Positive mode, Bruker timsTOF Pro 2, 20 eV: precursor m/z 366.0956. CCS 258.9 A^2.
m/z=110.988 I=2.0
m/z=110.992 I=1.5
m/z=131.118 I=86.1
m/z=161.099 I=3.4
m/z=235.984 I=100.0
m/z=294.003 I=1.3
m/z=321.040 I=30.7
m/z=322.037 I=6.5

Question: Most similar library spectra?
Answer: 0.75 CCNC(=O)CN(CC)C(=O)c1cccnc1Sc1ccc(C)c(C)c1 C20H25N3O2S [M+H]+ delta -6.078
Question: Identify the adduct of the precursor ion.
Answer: [M+H]+
Question: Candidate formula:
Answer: C16H19N3O3S2
Question: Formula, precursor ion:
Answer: C16H20N3O3S2+
Question: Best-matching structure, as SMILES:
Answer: C(=O)(CN(CC)C(=O)c1ccsc1NC(=O)c1cccs1)NCC
